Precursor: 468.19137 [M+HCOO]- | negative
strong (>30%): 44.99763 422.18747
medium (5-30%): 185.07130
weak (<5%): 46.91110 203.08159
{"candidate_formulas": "C13H28F3N5O7 (-2.2 ppm), C27H25N3O2 (-3.6 ppm), C15H32ClF2N3O6 (-3.8 ppm); 57 CHNOPSFCl formulas within 5 ppm", "formula": "C27H25N3O2", "rdbe": "17", "smiles": "O=C(Cn1cnc(-c2ccccc2)cc1=O)NCCC(c1ccccc1)c1ccccc1", "instrument": "Orbitrap ID-X", "collision_energy": "NCE 15"}
